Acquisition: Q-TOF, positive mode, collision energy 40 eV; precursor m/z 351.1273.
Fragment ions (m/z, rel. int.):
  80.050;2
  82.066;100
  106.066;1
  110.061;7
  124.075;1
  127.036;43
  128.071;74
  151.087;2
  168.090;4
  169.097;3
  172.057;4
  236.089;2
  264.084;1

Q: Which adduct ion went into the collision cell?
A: [M+H]+
Q: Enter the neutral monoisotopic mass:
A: 350.1190
Q: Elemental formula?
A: C16H16F2N4O3
Q: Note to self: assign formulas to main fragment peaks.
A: 128.071 C6H10NO2+, 127.036 C7H5F2+, 82.066 C5H8N+
Q: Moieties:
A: carboxylic acid, amide, benzene ring, aryl fluoride
Q: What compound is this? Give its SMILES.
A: O=C(Cc1cccc(F)c1F)NC1CC(C(=O)O)CC1n1ccnn1
